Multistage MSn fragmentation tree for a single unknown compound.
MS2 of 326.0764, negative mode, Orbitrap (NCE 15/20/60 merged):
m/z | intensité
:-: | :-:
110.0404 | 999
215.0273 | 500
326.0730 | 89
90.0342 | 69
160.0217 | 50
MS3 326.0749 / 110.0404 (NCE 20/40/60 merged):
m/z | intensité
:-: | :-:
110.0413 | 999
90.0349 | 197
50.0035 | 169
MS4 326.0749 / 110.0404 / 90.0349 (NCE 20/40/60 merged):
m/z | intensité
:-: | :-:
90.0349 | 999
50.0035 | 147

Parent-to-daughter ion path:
C17H13FN3OS-, minus C11H8N2OS gives C6H5FN-, minus FH gives C6H4N-
What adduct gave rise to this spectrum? [M-H]-. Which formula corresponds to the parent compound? C17H14FN3OS. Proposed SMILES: O=C(NCc1cccnc1-c1cccs1)Nc1ccccc1F.
